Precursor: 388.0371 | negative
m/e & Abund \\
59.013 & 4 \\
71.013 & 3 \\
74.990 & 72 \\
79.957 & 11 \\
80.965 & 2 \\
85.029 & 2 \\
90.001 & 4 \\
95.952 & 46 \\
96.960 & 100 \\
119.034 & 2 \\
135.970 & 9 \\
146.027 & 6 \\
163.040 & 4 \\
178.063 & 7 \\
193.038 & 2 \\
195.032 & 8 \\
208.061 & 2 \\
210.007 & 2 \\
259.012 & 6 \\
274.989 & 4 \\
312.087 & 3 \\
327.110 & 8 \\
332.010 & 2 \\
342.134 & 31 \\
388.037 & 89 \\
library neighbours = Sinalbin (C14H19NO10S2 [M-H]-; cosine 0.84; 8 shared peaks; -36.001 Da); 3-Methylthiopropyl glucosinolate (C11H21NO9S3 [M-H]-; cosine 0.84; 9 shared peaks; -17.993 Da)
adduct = [M-H]-
candidate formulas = C11H19NO10S2 (-1.7 ppm), C19H14F2NO2PS (-1.8 ppm), C21H12NO5P (-2.4 ppm), C12H21Cl2F4NS2 (+3.9 ppm); 96 CHNOPSFCl formulas within 5 ppm
formula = C11H19NO10S2
diagnostic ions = 96.960 = hydrogen sulfate, 79.957 = SO3 radical anion
np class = Amino acids and Peptides > Amino acid glycosides
name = Progoitrin
smiles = C=CC(O)CC(=NOS(=O)(=O)O)SC1OC(CO)C(O)C(O)C1O
main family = Brassicaceae
instrument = Orbitrap ID-X
collision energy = merged NCE 20/30/60
